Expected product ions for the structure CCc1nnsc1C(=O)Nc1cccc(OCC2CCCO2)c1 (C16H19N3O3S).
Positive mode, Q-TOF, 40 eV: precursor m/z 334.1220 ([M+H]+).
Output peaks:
85.066;586 "C5H9O+"|87.027;251|115.033;999 "C4H7N2S+"|132.045;205 "C8H6NO+"|136.040;553 "C7H6NO2+"|188.071;295 "C11H10NO2+"|189.079;222 "C11H11NO2+"|222.059;287
CCS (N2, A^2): 174.4
